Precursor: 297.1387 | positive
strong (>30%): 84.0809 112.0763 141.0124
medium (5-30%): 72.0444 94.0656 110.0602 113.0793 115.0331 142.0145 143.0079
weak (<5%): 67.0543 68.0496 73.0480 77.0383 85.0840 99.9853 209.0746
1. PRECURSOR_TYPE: [M+H]+
2. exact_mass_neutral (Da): 296.1307
3. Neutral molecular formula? C13H20N4O2S
4. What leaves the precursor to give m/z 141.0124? C8H16N2O
5. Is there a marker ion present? 84.0809 = tetrahydropyridinium (piperidine type)
6. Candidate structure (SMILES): Cc1cc(NC(=O)C2CCN(C(=O)N(C)C)CC2)sn1
7. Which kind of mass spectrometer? Bruker timsTOF Pro 2
8. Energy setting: 40 eV
9. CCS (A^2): 165.9
